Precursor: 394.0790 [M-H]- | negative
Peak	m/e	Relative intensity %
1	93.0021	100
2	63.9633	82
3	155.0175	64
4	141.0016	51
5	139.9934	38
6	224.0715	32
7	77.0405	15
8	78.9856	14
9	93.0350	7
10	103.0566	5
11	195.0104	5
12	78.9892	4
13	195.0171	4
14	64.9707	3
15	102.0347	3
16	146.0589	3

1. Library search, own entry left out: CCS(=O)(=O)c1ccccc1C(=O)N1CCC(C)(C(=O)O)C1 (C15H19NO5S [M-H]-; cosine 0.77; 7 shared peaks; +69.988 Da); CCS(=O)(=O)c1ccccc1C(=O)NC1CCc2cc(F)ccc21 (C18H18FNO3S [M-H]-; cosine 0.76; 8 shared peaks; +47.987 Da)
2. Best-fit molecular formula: C18H21NO5S2
3. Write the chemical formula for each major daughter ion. 155.0175 C7H7O2S-; 141.0016 C6H5O2S-; 139.9934 C6H4O2S-; 93.0021 C2H5O2S-; 63.9633 O2S-
4. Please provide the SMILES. c1ccc(S(=O)(=O)CC)c(C(=O)NC(C)c2ccc(S(C)(=O)=O)cc2)c1
5. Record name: 2-(ethanesulfonyl)-N-[1-(4-methanesulfonylphenyl)ethyl]benzamide
6. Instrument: Bruker timsTOF Pro 2
7. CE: 60 eV
8. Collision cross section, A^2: 191.5
